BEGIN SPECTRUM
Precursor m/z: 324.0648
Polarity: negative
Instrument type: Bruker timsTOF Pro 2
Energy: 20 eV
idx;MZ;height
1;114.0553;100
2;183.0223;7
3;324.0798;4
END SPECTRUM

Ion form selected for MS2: [M-H]-
Which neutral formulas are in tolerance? C15H16ClNO5 (+1.2 ppm), C8H14Cl2FN9 (-3.8 ppm), C8H19Cl2F2N5S (+4.5 ppm), C12H21FNO2PS2 (-4.5 ppm), C10H12N7O4P (+10.0 ppm); 77 CHNOPSFCl formulas within 10 ppm
Formula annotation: C15H16ClNO5
Annotate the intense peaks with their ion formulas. 183.0223 C9H8ClO2-; 114.0553 C5H8NO2-
Structure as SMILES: O=C(O)C1CCN(C(=O)Cc2cc(Cl)c3c(c2)OCCO3)C1
Which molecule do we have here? 1-[2-(8-chloro-2,3-dihydro-1,4-benzodioxin-6-yl)acetyl]pyrrolidine-3-carboxylic acid
